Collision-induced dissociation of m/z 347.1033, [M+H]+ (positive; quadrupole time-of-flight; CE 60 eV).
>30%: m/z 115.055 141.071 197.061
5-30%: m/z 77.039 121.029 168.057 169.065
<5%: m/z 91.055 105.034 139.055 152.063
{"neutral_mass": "346.0954", "precursor_ion": "C20H15N2O4+", "fragments": "197.061 C13H9O2+; 169.065 C12H9O+; 168.057 C12H8O+; 141.071 C11H9+; 121.029 C7H5O2+; 77.039 C6H5+", "diagnostic_ions": "77.039 = phenyl", "formula": "C20H14N2O4", "rdbe": "15", "groups": "amide, benzene ring", "smiles": "O=C(Nc1ccc2oc(=O)[nH]c2c1)c1ccccc1Oc1ccccc1"}
